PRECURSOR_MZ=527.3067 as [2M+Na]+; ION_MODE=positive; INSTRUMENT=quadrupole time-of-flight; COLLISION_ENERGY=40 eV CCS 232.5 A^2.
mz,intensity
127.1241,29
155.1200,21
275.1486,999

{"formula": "C12H20N4O2", "smiles": "CCc1nc(C(=O)N2CCCC(N(C)C)C2)no1"}
